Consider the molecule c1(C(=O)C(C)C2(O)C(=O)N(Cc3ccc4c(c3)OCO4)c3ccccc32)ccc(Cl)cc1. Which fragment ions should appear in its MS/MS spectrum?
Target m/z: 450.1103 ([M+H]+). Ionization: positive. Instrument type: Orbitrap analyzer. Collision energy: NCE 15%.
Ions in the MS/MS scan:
{"mz": [135.044, 138.994, 273.031, 282.076, 432.099, 450.110],
 "intensity": [657, 999, 77, 136, 57, 46]}
